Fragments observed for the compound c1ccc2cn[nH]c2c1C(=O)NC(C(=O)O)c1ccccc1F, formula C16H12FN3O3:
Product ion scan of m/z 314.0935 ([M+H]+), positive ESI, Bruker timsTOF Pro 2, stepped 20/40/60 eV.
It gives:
90.0344; 183
117.0455; 241
124.0564; 68 C7H7FN+
145.0407; 999
268.0897; 37 C15H11FN3O+
314.0949; 30 C16H13FN3O3+
